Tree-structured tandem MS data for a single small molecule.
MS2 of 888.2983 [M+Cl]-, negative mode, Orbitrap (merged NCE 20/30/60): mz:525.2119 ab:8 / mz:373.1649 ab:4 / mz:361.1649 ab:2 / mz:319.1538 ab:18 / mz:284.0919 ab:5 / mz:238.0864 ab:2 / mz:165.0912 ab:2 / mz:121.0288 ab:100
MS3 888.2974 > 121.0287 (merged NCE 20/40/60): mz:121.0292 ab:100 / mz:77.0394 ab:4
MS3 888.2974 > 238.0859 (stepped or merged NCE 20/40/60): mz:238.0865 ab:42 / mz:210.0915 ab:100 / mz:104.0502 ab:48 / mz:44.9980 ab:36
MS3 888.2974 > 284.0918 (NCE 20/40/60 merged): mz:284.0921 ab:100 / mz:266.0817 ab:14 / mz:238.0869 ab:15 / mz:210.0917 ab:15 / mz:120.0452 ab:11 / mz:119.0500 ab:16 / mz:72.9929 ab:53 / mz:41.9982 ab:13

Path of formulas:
C47H51ClNO14- -(C40H46ClNO12)-> C7H5O2-
C47H51ClNO14- -(C31H37ClO10)-> C16H14NO4-
FORMULA	C47H51NO14
CLASS	Diterpenoids
SMILES	CC(=O)OC1C(=O)C2(C)C(O)CC3OCC3(OC(C)=O)C2C(OC(=O)c2ccccc2)C2(O)CC(OC(=O)C(O)C(NC(=O)c3ccccc3)c3ccccc3)C(C)=C1C2(C)C
MAIN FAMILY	Taxaceae
